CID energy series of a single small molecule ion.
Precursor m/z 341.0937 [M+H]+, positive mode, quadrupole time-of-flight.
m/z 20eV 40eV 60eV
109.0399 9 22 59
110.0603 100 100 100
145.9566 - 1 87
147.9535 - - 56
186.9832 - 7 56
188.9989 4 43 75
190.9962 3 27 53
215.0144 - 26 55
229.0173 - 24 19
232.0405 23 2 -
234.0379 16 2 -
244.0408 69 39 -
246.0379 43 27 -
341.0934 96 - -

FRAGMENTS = 244.0408 C10H12Cl2N3+; 232.0405 C9H12Cl2N3+; 215.0144 C9H9Cl2N2+; 188.9989 C7H7Cl2N2+; 186.9832 C7H5Cl2N2+; 145.9566 C5H2Cl2N+; 110.0603 C6H8NO+; 109.0399 C5H5N2O+
FORMULA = C15H18Cl2N4O
SMILES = c1nc(N2CCN(Cc3nc(C)c(C)o3)CC2)c(Cl)cc1Cl
